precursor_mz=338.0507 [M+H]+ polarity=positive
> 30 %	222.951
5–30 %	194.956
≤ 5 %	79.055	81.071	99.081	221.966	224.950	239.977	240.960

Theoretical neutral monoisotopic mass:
337.0426
Q: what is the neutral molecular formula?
C14H16BrN3O2
Groups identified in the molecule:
amide, alcohol, benzene ring, imidazole, aryl bromide
What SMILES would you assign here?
O=C(NCC1(CCO)CC1)c1cc(Br)cc2[nH]cnc12
Name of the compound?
6-bromo-N-{[1-(2-hydroxyethyl)cyclopropyl]methyl}-1H-1,3-benzodiazole-4-carboxamide
Which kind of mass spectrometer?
Bruker timsTOF Pro 2
Collision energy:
40 eV
Collision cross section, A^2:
168.8
